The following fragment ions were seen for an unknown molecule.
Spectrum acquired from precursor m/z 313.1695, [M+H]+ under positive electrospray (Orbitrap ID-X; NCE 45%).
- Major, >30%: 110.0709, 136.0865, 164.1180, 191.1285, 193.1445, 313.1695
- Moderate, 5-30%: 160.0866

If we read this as [M+H]+, the neutral should be 313.1695 - 1.0073 = 312.1622 Da.
Of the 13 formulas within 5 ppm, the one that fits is C14H24N4O2S (+0.7 ppm, RDBE 5).
Fragment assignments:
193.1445 C10H17N4+, loss of C4H8O2S
191.1285 C10H15N4+, loss of C4H10O2S
164.1180 C9H14N3+, loss of C5H11NO2S
160.0866 C9H10N3+, loss of C5H15NO2S
136.0865 C7H10N3+, loss of C7H15NO2S
110.0709 C5H8N3+, loss of C9H17NO2S
Here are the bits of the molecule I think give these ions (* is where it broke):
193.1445 *N1CCCC(c2nnc3n2CCC3)C1
191.1285 *N1CCCC(c2nnc3n2CCC3)C1
110.0709 *c1nnc2n1CCC2
This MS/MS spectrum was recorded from CC(C)CS(=O)(=O)N1CCCC(c2nnc3n2CCC3)C1, which has the formula C14H24N4O2S.
